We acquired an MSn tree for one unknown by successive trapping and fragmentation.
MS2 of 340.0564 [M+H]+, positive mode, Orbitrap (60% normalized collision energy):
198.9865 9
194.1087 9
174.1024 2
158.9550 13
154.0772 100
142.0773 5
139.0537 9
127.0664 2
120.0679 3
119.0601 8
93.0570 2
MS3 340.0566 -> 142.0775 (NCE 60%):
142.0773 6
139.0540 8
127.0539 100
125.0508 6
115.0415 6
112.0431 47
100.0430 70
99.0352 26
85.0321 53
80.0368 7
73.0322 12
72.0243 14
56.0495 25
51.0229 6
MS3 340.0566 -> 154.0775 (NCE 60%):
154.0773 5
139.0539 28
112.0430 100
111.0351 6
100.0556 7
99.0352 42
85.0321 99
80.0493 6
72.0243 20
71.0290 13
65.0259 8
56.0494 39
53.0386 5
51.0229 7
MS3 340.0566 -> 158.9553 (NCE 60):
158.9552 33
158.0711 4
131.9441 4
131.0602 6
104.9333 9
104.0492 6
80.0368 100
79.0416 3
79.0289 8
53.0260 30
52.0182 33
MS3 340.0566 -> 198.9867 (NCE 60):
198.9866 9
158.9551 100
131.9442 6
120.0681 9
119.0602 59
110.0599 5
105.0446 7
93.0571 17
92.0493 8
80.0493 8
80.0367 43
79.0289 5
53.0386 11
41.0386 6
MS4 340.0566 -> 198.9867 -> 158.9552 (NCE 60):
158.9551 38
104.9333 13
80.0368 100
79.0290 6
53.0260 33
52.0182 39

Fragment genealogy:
C13H16BrFN5+ -(C7H7BrN2)-> C6H9FN3+
C13H16BrFN5+ -(C6H7BrN2)-> C7H9FN3+
C13H16BrFN5+ -(C9H12FN3)-> C4H4BrN2+
C13H16BrFN5+ -(C6H8FN3)-> C7H8BrN2+ -(C3H4)-> C4H4BrN2+
So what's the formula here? C13H15BrFN5. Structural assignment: CCc1ncnc(N2CC(Cn3cc(Br)cn3)C2)c1F.
